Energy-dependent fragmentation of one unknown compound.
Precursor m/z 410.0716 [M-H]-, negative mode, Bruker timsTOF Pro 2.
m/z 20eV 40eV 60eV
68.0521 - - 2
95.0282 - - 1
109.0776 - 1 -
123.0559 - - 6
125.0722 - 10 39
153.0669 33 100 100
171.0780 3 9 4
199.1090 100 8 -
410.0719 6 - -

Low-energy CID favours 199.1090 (C9H15N2O3-), whereas high-energy CID favours 153.0669 (C7H9N2O2-).
Fragments: 199.1090 C9H15N2O3-, 153.0669 C7H9N2O2-, 125.0722 C6H9N2O-
Formula: C17H22BrN3O4
Smiles: O=C(CNC(=O)C1CCCN1C(=O)NCc1cccc(Br)c1)OCC
